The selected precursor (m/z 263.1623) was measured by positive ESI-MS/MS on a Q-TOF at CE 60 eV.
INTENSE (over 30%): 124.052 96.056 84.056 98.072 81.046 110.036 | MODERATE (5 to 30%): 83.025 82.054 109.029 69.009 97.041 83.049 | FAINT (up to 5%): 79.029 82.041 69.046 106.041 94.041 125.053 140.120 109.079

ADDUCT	[M+H]+
FORMULA	C12H18N6O
GROUPS	urea, pyrazole
NAME	1-(4-methyl-1H-pyrazol-5-yl)-3-[1-(2-methylpropyl)-1H-pyrazol-4-yl]urea
SMILES	Cc1cn[nH]c1NC(=O)Nc1cnn(CC(C)C)c1
